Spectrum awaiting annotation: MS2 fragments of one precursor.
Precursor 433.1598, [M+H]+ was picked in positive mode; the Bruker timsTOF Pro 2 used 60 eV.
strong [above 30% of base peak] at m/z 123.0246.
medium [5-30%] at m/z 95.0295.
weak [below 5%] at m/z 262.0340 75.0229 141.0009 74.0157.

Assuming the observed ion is [M+H]+, M is 433.1598 - 1.0073 = 432.1525 Da.
Formula: C22H25FN2O4S, +1.4 ppm, RDBE 11 (one of 209 candidates at 10 ppm).
Observed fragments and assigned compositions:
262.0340 C13H9FNO2S+, loss of C9H17NO2
123.0246 C7H4FO+, loss of C15H22N2O3S
95.0295 C6H4F+, loss of C16H22N2O4S
The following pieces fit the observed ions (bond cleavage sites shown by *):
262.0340 *C(=O)c1sc(NC(=O)c2cccc(F)c2)cc1C
123.0246 *C(=O)c1cccc(F)c1
95.0295 *c1cccc(F)c1
With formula C22H25FN2O4S, the structure that explains the spectrum is c1ccc(F)cc1C(=O)Nc1cc(C)c(C(=O)N2CC(C)OC3(CCOCC3)C2)s1.
